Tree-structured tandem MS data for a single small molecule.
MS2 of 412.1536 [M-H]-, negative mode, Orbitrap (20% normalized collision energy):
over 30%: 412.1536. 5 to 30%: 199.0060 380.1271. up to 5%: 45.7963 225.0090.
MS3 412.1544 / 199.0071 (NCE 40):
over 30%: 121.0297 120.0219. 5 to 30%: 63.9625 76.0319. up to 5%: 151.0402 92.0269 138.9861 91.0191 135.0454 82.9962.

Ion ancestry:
C18H26N3O6S-, minus C10H19N3O2 gives C8H7O4S-
formula: C18H27N3O6S
smiles: C(=O)(N(C)C)N1CCC(CNS(=O)(=O)c2cc(C(=O)OC)ccc2OC)CC1
